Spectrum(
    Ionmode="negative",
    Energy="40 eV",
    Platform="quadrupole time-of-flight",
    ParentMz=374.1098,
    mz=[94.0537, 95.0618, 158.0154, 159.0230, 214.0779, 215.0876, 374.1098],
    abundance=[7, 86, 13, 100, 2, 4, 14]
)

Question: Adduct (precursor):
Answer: [M-H]-
Question: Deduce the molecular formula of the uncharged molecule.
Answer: C17H18FN5O2S
Question: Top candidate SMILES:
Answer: c1(F)cccc(-c2n[nH]c(C3CC3)c2NS(=O)(=O)c2cnn(C)c2C)c1
